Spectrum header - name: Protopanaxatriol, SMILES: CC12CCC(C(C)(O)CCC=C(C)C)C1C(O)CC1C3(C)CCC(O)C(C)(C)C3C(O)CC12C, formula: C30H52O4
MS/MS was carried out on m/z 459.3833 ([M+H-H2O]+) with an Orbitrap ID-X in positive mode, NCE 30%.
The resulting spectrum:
- abundant, above 30% of base peak: 109.1008 [C8H13+]; 123.1164 [C9H15+]; 187.1478 [C14H19+]; 189.1634 [C14H21+]; 203.1793 [C15H23+]; 207.1742 [C14H23O+]; 221.1898 [C15H25O+]; 459.3833 [C30H51O3+]
